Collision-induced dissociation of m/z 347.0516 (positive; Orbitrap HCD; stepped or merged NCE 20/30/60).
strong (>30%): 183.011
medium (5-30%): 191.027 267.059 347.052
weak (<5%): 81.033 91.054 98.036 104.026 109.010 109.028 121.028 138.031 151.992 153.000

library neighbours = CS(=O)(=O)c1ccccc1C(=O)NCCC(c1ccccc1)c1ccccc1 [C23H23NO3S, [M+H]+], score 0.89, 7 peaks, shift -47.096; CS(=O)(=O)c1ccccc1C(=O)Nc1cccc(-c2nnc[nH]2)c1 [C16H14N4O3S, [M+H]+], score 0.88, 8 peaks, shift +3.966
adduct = [M+H]+
candidate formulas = C16H14N2O3S2 (-0.8 ppm), C14H16FO5PS (+0.9 ppm), C10H13F3N2O6S (-0.9 ppm), C10H17Cl2FN4O2S (+2.9 ppm), C24H7FO2 (+3.8 ppm); 70 CHNOPSFCl formulas within 5 ppm
formula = C16H14N2O3S2
smiles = Cc1nc2cc(NC(=O)c3ccccc3S(C)(=O)=O)ccc2s1
